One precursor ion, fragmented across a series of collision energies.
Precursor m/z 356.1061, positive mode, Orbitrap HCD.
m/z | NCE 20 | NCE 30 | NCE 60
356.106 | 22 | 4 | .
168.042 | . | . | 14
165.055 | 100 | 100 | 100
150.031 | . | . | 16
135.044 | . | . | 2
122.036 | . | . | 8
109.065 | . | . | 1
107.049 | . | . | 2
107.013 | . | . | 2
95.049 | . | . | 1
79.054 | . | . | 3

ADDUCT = [M+H]+
FRAGMENTS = 165.055 C9H9O3+, 150.031 C8H6O3+
FORMULA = C18H17N3O3S
SMILES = COc1cccc(OC)c1C(=O)Nc1nnc(-c2ccccc2C)s1
NAME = 2,6-dimethoxy-N-[5-(2-methylphenyl)-1,3,4-thiadiazol-2-yl]benzamide
